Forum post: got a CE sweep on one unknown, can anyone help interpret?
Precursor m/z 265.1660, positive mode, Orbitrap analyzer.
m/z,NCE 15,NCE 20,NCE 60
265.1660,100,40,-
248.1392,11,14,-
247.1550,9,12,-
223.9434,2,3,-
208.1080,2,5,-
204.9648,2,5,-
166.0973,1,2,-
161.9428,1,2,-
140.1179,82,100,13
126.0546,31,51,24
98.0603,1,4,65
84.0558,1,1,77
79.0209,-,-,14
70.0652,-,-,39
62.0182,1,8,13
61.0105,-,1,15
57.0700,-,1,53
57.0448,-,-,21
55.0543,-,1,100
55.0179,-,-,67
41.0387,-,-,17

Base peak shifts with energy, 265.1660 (C13H21N4O2+) first, then 55.0543 (C4H7+) at the top of the ramp.
{"adduct": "[M+H]+", "formula": "C13H20N4O2", "smiles": "CC(C)Cn1cc(NC(=O)C2CCNC(=O)C2)cn1"}
